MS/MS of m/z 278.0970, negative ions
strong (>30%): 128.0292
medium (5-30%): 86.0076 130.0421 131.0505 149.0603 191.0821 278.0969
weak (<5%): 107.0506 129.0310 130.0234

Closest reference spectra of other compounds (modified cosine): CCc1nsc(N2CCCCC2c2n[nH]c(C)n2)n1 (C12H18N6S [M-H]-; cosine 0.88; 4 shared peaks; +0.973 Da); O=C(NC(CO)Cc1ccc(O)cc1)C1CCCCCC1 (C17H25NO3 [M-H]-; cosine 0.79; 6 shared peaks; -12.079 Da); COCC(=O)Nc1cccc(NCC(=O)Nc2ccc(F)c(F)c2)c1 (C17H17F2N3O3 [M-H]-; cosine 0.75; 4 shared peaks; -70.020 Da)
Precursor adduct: [M-H]-
Provide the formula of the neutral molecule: C13H17N3O2S
What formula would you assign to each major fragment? 149.0603 C9H9O2-; 131.0505 C9H7O-; 128.0292 C4H6N3S-; 107.0506 C7H7O-
Which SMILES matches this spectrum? CCc1nsc(NC(CO)Cc2ccc(O)cc2)n1
Which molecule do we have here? 4-[(2S)-2-[(3-ethyl-1,2,4-thiadiazol-5-yl)amino]-3-hydroxypropyl]phenol
Instrument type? Bruker timsTOF Pro 2
Which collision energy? stepped 20/40/60 eV
CCS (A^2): 167.4
